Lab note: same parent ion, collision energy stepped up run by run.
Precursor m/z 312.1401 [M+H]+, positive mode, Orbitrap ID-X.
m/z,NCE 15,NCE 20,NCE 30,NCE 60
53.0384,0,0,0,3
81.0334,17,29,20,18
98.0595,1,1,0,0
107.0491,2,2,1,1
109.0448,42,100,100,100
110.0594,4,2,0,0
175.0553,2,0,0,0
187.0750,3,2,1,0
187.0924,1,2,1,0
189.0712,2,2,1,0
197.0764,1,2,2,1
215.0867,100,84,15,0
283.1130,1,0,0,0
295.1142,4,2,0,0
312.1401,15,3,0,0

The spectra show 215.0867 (C14H12FO+) as the strongest signal at low energy, with 109.0448 (C7H6F+) taking its place at high energy.
1. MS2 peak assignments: 215.0867 C14H12FO+; 109.0448 C7H6F+; 81.0334 C5H5O+
2. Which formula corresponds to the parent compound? C19H18FNO2
3. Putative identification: N-{2-[(4-fluorobenzyl)oxy]benzyl}-N-(2-furylmethyl)amine
4. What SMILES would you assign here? Fc1ccc(COc2ccccc2CNCc2ccco2)cc1
